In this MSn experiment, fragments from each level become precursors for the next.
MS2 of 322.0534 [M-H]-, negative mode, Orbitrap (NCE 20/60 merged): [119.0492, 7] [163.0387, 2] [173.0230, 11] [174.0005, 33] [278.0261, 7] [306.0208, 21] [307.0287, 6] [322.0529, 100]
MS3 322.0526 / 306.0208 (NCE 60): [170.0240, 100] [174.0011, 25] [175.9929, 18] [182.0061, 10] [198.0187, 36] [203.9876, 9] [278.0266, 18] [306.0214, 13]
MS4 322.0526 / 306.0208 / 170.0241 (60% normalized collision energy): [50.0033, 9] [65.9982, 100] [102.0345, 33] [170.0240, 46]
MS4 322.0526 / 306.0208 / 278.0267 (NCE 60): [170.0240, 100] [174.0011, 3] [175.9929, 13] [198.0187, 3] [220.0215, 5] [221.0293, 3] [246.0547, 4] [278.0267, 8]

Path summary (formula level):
C18H12NO3S-, minus CH4 gives C17H8NO3S-, minus CO gives C16H8NO2S-
{"formula": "C18H13NO3S", "class": "1-benzopyrans", "smiles": "c1(=O)c(-c2nc3ccccc3s2)coc2cc(O)c(CC)cc12"}
